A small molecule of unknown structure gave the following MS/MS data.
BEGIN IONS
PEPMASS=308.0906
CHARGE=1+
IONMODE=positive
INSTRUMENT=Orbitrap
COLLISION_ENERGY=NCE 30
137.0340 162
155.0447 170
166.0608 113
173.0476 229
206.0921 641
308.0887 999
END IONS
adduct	[M+H]+
formula	C13H14ClN5O2
smiles	Cn1nc(C(=O)N2CC(Cn3cc(Cl)cn3)C2)ccc1=O
